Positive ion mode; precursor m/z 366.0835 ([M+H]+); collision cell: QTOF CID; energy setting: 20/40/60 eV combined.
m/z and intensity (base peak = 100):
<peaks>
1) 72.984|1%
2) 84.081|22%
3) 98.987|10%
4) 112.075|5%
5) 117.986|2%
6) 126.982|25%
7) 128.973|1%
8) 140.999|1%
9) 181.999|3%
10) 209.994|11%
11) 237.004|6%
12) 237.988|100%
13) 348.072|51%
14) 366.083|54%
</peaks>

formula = C14H15ClF3N3O3
groups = amide, lactam, pyridine, trifluoromethyl, aryl chloride
smiles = c1(Cl)cc(C(=O)NC2CCCCNC2=O)cnc1OCC(F)(F)F
name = 5-chloro-N-(2-oxoazepan-3-yl)-6-(2,2,2-trifluoroethoxy)pyridine-3-carboxamide
